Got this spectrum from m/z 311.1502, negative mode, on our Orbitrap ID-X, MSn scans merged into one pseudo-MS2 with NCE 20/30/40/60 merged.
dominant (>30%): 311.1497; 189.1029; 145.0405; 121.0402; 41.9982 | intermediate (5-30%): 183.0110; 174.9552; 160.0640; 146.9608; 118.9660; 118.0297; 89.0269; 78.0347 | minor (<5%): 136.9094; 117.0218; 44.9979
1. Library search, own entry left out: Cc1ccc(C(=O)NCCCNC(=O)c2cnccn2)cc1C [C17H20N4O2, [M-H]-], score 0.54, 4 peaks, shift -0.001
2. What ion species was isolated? [M-H]-
3. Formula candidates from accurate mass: C10H17FN10O (+1.3 ppm), C9H24N6O4S (-1.6 ppm), C17H20N4O2 (-3.7 ppm), C10H25N4O5P (+3.9 ppm), C9H22ClFN8O (-4.6 ppm); 18 CHNOPSFCl formulas within 5 ppm
4. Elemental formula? C17H20N4O2
5. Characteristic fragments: 41.9982 = cyanate
6. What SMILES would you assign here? C(=NNC(=O)c1ccncc1)c1ccc(N(CC)CC)cc1O
7. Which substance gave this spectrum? 5-(diethylammonio)-2-{(E)-[2-(pyridin-4-ylcarbonyl)hydrazinylidene]methyl}phenolate
